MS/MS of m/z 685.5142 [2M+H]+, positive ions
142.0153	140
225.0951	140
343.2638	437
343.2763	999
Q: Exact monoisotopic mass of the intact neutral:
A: 342.2532
Q: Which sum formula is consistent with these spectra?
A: C19H30N6
Q: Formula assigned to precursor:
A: C38H61N12+
Q: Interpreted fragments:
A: 343.2638 C19H31N6+
Q: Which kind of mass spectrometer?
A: Bruker timsTOF Pro 2
Q: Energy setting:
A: 40 eV
Q: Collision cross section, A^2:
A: 277.6
